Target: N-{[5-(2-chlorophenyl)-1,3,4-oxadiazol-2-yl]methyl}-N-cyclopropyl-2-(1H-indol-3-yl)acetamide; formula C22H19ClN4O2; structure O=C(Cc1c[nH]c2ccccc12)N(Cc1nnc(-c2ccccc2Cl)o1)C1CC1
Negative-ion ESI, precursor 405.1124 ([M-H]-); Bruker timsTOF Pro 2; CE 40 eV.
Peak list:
tall, > 30 % at m/z 116.0504, 156.0462.
medium, 5–30 % at m/z 128.0514, 154.0520, 167.0628, 211.0872, 225.1016, 252.1145, 272.0813.
short, ≤ 5 % at m/z 140.0497, 155.0549, 156.0584, 180.0824, 194.0765, 207.0914, 208.0861, 213.1008, 220.0164, 223.0772.
Collision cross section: 190.1
